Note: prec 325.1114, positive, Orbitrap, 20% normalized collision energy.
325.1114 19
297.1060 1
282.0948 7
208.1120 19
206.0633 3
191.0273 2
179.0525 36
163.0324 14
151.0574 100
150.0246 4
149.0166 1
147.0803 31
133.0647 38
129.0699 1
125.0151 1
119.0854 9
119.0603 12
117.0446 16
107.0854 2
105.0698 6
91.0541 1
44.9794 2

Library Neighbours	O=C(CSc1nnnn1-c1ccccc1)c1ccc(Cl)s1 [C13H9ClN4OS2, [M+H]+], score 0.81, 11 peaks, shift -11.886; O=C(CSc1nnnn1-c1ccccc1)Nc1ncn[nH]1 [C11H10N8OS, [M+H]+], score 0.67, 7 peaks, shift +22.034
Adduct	[M+H]+
Formula	C17H16N4OS
Fragments	179.0525 C10H11OS+; 151.0574 C9H11S+; 147.0803 C10H11O+; 133.0647 C9H9O+; 119.0854 C9H11+
Smiles	Cc1ccc(C)c(C(=O)CSc2nnnn2-c2ccccc2)c1
Name	1-(2,5-dimethylphenyl)-2-[(1-phenyl-1H-tetraazol-5-yl)sulfanyl]ethanone
